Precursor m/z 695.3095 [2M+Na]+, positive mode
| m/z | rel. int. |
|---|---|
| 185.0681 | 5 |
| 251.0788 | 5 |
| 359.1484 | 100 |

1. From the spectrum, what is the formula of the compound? C19H20N4O2
2. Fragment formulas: 359.1484 C19H20N4NaO2+; 185.0681 C9H10N2NaO+
3. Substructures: amide; benzene ring; pyridine; indole
4. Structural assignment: Cc1ccc(NC(=O)CCNC(=O)c2cn(C)c3ccccc23)nc1
5. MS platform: Bruker timsTOF Pro 2
6. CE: 20/40/60 eV combined
7. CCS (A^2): 252.3
